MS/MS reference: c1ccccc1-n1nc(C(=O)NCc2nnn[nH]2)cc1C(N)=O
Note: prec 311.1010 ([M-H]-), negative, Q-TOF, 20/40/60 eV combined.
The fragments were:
> 268.0939=100 [C12H10N7O-]
> 311.0995=54 [C13H11N8O2-]
> 186.0673=43 [C10H8N3O-]
> 241.0733=9 [C12H9N4O2-]
> 92.0490=8
> 225.0774=8 [C12H9N4O-]
> 117.0456=7
> 143.0612=6 [C9H7N2-]
Ion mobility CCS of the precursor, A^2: 194.2
